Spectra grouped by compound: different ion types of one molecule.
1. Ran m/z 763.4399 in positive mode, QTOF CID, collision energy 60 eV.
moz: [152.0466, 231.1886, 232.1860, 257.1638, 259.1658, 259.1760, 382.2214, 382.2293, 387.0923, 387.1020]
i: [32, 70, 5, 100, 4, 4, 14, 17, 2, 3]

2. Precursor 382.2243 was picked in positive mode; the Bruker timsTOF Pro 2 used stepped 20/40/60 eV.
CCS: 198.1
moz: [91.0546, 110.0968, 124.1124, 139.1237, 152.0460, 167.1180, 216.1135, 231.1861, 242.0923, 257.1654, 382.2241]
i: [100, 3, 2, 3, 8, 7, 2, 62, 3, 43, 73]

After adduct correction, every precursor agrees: 381.2163 from 763.4399 as [2M+H]+, 381.2170 from 382.2243 as [M+H]+.
Q: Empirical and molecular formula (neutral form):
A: C21H27N5O2
Q: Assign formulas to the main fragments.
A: from the [2M+H]+ precursor, 257.1638 C16H21N2O+; 152.0466 C6H6N3O2+
Q: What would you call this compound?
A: 8-benzyl-N-(2-methoxypyrimidin-4-yl)-2,8-diazaspiro[4.5]decane-2-carboxamide
Q: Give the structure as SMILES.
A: COc1nccc(NC(=O)N2CCC3(CCN(Cc4ccccc4)CC3)C2)n1
